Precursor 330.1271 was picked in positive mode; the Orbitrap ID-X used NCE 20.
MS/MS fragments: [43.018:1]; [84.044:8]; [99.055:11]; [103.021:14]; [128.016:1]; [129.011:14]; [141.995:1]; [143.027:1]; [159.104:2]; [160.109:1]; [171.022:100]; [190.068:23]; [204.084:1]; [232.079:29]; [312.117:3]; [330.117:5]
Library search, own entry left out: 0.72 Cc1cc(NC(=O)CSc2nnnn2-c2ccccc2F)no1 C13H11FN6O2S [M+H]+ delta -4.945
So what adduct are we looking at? [M+H]+
Formula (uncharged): C17H19N3O2S
Deduce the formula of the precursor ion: C17H20N3O2S+
Best-matching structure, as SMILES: CCCn1cc(SCC(=O)Nc2cc(C)on2)c2ccccc21
